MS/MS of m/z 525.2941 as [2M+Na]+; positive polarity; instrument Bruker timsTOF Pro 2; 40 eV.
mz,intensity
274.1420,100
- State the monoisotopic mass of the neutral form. 251.1521
- Which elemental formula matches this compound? C14H21NO3
